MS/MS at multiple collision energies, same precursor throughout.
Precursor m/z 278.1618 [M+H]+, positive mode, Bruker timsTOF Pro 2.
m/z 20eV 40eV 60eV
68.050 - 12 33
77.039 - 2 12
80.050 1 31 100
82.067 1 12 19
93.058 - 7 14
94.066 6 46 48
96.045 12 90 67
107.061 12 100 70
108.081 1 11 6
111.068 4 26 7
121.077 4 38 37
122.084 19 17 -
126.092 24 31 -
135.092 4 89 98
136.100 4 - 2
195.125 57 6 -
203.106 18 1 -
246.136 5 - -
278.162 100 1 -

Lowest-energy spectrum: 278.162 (C13H20N5O2+) on top. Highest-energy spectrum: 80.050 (C5H6N+) on top.
- For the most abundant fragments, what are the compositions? 195.125 C9H15N4O+, 135.092 C8H11N2+, 122.084 C7H10N2+, 121.077 C7H9N2+, 107.061 C6H7N2+, 96.045 C5H6NO+, 94.066 C6H8N+, 93.058 C6H7N+
- What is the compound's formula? C13H19N5O2
- Enter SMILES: COC1CN(Cc2cc(C)no2)CC1c1cn(C)nn1
